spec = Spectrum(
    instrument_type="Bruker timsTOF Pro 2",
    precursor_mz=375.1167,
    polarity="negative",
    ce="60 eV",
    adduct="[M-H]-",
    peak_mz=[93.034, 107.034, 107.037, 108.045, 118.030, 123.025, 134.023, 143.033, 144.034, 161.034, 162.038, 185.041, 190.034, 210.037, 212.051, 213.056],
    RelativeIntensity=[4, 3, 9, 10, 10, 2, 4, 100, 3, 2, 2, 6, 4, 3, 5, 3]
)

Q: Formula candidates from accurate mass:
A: C14H16N8O5 (-1.0 ppm), C19H18F2N2O4 (+1.4 ppm), C15H17FN8OS (+2.6 ppm), C16H26Cl2N4S (-4.1 ppm), C10H23F2N6O3PS (-4.9 ppm); 131 CHNOPSFCl formulas within 10 ppm
Q: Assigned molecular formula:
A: C19H18F2N2O4
Q: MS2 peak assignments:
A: 210.037 C10H6F2NO2-, 143.033 C7H5F2O-, 134.023 C7H4NO2-, 118.030 C7H4NO-, 108.045 C6H6NO-, 107.037 C6H5NO-, 93.034 C6H5O-
Q: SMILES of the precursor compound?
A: O(C)c1ccccc1N1CCC(NC(=O)c2ccc(OC(F)F)cc2)C1=O
